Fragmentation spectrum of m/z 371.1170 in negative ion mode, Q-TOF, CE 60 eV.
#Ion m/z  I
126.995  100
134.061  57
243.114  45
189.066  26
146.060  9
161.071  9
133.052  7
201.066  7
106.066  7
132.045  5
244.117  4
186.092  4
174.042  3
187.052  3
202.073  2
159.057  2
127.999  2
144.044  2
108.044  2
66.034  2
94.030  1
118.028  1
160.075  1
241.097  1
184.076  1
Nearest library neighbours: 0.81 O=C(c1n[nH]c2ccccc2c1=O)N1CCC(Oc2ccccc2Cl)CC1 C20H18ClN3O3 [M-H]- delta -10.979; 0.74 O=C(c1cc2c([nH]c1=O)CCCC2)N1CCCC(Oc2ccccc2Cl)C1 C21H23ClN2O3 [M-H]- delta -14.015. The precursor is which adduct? [M-H]-. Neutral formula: C20H21ClN2O3. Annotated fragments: 243.114 C14H15N2O2-; 201.066 C11H9N2O2-; 189.066 C10H9N2O2-; 161.071 C9H9N2O-; 146.060 C9H8NO-; 134.061 C8H8NO-; 126.995 C6H4ClO-; 106.066 C7H8N-. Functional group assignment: amide, benzene ring, pyridine, piperidine, aryl chloride. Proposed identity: 4-[4-(2-chlorophenoxy)piperidine-1-carbonyl]-6-cyclopropyl-1,2-dihydropyridin-2-one. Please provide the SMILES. O=C(c1cc(C2CC2)[nH]c(=O)c1)N1CCC(Oc2ccccc2Cl)CC1.
